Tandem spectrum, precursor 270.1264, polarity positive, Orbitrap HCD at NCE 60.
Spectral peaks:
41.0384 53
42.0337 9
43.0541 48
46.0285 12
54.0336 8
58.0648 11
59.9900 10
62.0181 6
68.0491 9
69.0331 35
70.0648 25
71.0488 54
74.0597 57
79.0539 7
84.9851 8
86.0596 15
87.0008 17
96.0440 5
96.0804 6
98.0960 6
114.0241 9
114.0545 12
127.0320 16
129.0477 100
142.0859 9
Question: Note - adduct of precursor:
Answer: [M+H]+
Question: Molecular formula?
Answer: C12H19N3O2S
Question: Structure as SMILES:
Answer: CCN(C(=O)c1nnc(C(C)C)s1)C1CCOC1
